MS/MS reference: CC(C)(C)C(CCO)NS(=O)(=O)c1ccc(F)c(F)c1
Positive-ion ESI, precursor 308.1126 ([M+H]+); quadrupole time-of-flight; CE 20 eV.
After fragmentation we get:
69.0699[10] C5H9+; 97.1020[100] C7H13+; 115.1141[18]; 247.1058[2]; 262.0688[2] C11H14F2NO2S+
CCS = 162.2
